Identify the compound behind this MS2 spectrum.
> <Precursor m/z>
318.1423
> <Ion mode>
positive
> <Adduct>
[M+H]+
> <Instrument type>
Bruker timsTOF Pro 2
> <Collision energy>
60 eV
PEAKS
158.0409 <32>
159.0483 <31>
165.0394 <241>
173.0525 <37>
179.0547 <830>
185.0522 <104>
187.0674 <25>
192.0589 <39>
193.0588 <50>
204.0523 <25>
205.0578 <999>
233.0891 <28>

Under [M+H]+, neutral M equals 318.1423 - 1.0073 = 317.1350 Da.
Taking C17H17F2N3O from the 37 candidates at 10 ppm (+3.3 ppm error, RDBE 10).
Consistent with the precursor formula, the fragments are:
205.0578 C11H7F2N2+, loss of C6H11NO
193.0588 C10H7F2N2+, loss of C7H11NO
165.0394 C9H5F2N+, loss of C8H13N2O
159.0483 C10H6FN+, loss of C7H12FN2O
Fragment-to-structure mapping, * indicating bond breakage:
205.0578 *CCN(*)c1ccnc2c(F)cc(F)cc12
193.0588 *CN(*)c1ccnc2c(F)cc(F)cc12
165.0394 *c1ccnc2c(F)cc(F)cc12
Verdict: N-cyclopropyl-1-(6,8-difluoroquinolin-4-yl)pyrrolidine-2-carboxamide, formula C17H17F2N3O, SMILES c1(N2CCCC2C(=O)NC2CC2)ccnc2c(F)cc(F)cc12.
The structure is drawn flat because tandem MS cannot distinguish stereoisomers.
